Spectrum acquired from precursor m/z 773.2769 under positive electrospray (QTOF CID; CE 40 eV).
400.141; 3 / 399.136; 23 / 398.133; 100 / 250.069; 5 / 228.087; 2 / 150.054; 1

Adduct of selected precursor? [2M+Na]+
What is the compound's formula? C18H21N3O6
Q: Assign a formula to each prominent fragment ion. 398.133 C18H21N3NaO6+
Any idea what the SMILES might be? COc1ccc(-c2noc(CCC(=O)N3CCOC(CC(=O)O)C3)n2)cc1
